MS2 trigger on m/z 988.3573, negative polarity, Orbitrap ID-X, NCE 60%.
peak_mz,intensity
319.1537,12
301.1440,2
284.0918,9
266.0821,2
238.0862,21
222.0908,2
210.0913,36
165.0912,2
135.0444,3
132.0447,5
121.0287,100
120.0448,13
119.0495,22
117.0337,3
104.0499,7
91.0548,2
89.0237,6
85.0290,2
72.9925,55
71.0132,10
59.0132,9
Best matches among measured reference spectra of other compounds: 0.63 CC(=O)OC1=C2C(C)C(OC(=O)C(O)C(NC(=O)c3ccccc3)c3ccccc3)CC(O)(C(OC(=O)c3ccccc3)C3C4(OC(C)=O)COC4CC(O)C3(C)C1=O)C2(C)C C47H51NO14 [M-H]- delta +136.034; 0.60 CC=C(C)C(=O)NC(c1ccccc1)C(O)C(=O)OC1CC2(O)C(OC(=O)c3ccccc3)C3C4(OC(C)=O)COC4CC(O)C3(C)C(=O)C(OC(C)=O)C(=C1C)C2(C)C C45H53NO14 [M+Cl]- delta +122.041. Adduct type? [M+HCOO]-. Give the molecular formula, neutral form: C50H57NO17. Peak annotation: 210.0913 C14H12NO-; 121.0287 C7H5O2-; 119.0495 C8H7O-. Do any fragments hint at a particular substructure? 59.0132 = acetate or sugar cross-ring ion. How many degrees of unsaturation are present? 23. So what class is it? Lipids and lipid-like molecules > Prenol lipids. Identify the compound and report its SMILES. CC(=O)OC12COC1CC(OC1OCC(O)C(O)C1O)C1(C)C(=O)C(O)C3=C(C)C(OC(=O)C(O)C(NC(=O)c4ccccc4)c4ccccc4)CC(O)(C(OC(=O)c4ccccc4)C21)C3(C)C. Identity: 10-Deacetyl-7-xylosyl Paclitaxel.
